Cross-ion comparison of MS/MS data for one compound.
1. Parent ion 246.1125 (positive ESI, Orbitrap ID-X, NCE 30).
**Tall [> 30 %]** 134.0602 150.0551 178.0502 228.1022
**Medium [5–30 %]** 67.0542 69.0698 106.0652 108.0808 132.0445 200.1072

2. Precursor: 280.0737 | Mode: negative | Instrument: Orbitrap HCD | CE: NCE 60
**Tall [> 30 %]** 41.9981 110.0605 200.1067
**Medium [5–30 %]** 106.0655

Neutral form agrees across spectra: 245.1052 from 246.1125 as [M+H]+; 245.1043 from 280.0737 as [M+Cl]-.
{"formula": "C14H15NO3", "fragments": "from the [M+Cl]- precursor, 200.1067 C13H14NO-, 110.0605 C6H8NO-, 106.0655 C7H8N-, 41.9981 CNO-", "smiles": "c1(C)ccc(NC(=O)C2CC=CC2)cc1C(=O)O"}
